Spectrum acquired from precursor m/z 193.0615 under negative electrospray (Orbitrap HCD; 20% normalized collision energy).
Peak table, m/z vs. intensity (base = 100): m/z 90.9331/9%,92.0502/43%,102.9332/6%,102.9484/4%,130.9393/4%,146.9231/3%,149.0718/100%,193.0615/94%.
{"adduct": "[M-H]-", "candidate_formulas": "C7H12F2N2S (-0.8 ppm), C9H10N2O3 (-1.9 ppm)", "formula": "C9H10N2O3", "fragments": "149.0718 C8H9N2O-, 92.0502 C6H6N-", "rdbe": "6", "class": "Benzoic acids and derivatives", "np_class": "Amino acids and Peptides > Small peptides", "smiles": "Nc1ccc(C(=O)NCC(=O)O)cc1", "name": "4-Aminohippuric acid"}
